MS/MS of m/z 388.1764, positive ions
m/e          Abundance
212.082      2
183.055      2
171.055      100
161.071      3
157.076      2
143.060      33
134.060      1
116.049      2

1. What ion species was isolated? [M+H]+
2. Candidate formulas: C22H21N5O2 (-1.0 ppm), C13H23FN9O2P (-1.3 ppm), C17H21F4N5O (+2.3 ppm); 40 CHNOPSFCl formulas within 5 ppm
3. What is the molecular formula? C22H21N5O2
4. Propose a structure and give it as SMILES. N#Cc1ccnc(OCC2CCCN(C(=O)c3cccc(-n4cccn4)c3)C2)c1
5. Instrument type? Orbitrap ID-X
6. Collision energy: NCE 60
